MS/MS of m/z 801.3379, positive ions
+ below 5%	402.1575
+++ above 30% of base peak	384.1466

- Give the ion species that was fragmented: [2M+H]+
- Formula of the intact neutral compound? C22H20N6O2
- Main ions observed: 384.1466 C22H18N5O2+
- Any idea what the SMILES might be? NC(=O)c1cnn2c(C(=O)N(CCc3ccccc3)Cc3cccnc3)ccnc12
- Instrument: Bruker timsTOF Pro 2
- Which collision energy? 60 eV
- Collision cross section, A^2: 268.8
